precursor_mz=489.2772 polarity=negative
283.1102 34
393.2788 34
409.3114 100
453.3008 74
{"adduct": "[M+Cl]-", "formula": "C29H42O4", "fragments": "453.3008 C29H41O4-, 409.3114 C28H41O2-, 393.2788 C27H37O2-", "class": "Lipids and lipid-like molecules > Steroids and steroid derivatives", "np_class": "Terpenoids / Steroids", "groups": "carboxylic acid; ketone; steroid-type tetracycle", "name": "Antcin A", "smiles": "C=C(CCC(C)C1CCC2C3=C(C(=O)CC21C)C1(C)CCC(=O)C(C)C1CC3)C(C)C(=O)O", "main_family": "Polyporaceae", "instrument": "Orbitrap ID-X", "collision_energy": "stepped or merged NCE 20/30/60"}
